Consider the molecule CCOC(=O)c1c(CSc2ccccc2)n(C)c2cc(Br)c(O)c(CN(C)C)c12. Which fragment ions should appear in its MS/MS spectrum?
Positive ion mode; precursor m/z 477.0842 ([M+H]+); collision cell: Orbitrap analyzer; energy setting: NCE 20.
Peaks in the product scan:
over 30%: m/z 432.0261
5 to 30%: m/z 477.0839,387.9999,323.0149,293.9759,46.0649
up to 5%: m/z 278.9885
